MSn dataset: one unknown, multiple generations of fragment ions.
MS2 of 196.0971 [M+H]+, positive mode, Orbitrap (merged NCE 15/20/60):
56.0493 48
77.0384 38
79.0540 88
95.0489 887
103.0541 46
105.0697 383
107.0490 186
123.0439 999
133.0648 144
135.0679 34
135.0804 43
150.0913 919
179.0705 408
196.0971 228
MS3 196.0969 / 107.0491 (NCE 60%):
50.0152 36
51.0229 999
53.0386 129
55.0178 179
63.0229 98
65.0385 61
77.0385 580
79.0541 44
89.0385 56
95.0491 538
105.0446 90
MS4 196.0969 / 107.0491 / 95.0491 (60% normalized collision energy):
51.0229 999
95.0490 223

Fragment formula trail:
C10H14NO3+, minus C3H7NO2 gives C7H7O+, minus C gives C6H7O+
Identify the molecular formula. C10H13NO3. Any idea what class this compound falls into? Phenylpropanoic acids. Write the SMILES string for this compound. CC(N)(Cc1ccc(O)cc1)C(=O)O. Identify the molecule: Metyrosine.
